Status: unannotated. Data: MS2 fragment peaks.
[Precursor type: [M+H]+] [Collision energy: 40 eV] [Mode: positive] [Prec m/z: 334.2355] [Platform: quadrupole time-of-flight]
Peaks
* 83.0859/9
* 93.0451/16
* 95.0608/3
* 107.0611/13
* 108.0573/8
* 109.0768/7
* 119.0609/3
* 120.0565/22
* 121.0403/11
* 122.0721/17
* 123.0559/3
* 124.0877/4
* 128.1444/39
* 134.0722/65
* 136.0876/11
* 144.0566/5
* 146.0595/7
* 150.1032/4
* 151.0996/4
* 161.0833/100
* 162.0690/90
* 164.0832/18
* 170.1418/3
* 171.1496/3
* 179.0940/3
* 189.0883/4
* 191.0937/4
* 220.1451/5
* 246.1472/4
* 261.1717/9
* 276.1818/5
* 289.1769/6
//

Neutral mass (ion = [M+H]+): 334.2355 - 1.0073 = 333.2282 Da.
Within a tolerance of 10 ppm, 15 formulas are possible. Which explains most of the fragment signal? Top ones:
C16H27N7O +1.5 ppm, 82%
C13H28FN7O2 -1.9 ppm, 35%
C15H31N3O5 +5.6 ppm, 39%
C20H31NO3 -6.5 ppm, 57%
The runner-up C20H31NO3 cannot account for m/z 93.0451, which C16H27N7O explains as C5H5N2+.
Of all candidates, C16H27N7O explains the product ions best (+1.5 ppm, RDBE 7).
Candidate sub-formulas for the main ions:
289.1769 C14H21N6O+, loss of dimethylamine or ethylamine (C2H7N)
189.0883 C8H9N6+, loss of C8H19NO
128.1444 C8H18N+, loss of C8H10N6O
109.0768 C6H9N2+, loss of C10H19N5O
107.0611 C6H7N2+, loss of C10H21N5O
93.0451 C5H5N2+, loss of C11H23N5O
83.0859 C6H11+, loss of C10H17N7O
Substructures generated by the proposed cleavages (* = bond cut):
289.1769 *CC(CC(C)C)NC(=O)c1nnn(-c2ccn(C)n2)c1C
128.1444 *C(CC(C)C)CN(C)C
83.0859 *CC(*)CC(C)C
Verdict: Cc1c(C(=O)NC(CC(C)C)CN(C)C)nnn1-c1ccn(C)n1 (formula C16H27N7O).
